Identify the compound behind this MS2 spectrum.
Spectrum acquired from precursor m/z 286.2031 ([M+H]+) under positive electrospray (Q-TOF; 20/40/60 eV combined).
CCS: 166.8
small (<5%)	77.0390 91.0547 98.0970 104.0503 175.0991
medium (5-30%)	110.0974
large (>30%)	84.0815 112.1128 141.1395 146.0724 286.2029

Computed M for [M+H]+: 286.2031 - 1.0073 = 285.1958
Only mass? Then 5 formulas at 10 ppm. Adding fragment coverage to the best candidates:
C16H23N5 +1.7 ppm, 100%
C13H24FN5O -2.3 ppm, 74%
C15H28ClN3 -4.7 ppm, 71%
Since C16H23N5 explains more fragment intensity than any rival, it was chosen (+1.7 ppm, RDBE 8).
Interpretation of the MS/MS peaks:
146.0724 C8H8N3+, loss of C8H16N2
141.1395 C8H17N2+, loss of C8H7N3
112.1128 C7H14N+, loss of C9H10N4
110.0974 C7H12N+, loss of C9H12N4
84.0815 C5H10N+, loss of C11H14N4; tetrahydropyridinium (piperidine type)
77.0390 C6H5+, loss of C10H19N5; phenyl
Compound: CC1CC(NCc2nncn2-c2ccccc2)CCN1C; Formula: C16H23N5
